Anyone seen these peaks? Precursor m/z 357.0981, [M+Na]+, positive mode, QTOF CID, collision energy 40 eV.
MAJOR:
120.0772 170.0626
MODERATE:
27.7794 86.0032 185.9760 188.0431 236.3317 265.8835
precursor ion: C17H19ClN2NaO3+
fragments: 185.9760 C10HClNO+, 120.0772 C6H11NNa+
formula: C17H19ClN2O3
groups: carboxylic acid, tertiary amine, benzene ring, piperidine, aryl chloride
smiles: c1cc(Cl)ccc1-c1oc(CN2CCCCC2C(=O)O)nc1C
